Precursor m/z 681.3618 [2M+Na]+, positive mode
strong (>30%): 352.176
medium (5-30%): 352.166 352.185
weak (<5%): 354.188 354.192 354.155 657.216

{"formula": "C17H23N5O2", "instrument": "Bruker timsTOF Pro 2", "collision_energy": "20 eV", "ccs": "254.8"}
